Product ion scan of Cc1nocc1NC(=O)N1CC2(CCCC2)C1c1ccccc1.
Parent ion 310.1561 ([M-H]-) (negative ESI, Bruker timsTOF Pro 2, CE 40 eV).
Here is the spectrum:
peaks <- data.frame(mass_to_charge = c(83.026, 84.010, 95.026, 96.033, 102.037, 108.057, 109.005, 111.020, 116.049, 124.027, 125.035, 173.072, 182.098, 186.128),
  rel = c(11, 9, 15, 49, 2, 2, 29, 100, 7, 41, 2, 7, 3, 2),
  label = c("C3H3N2O-", NA, "C4H3N2O-", "C4H4N2O-", "C7H4N-", "C5H6N3-", "C4HN2O2-", "C4H3N2O2-", "C8H6N-", "C5H4N2O2-", "C5H5N2O2-", "C10H9N2O-", "C13H12N-", "C13H16N-"))
CCS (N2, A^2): 180.9
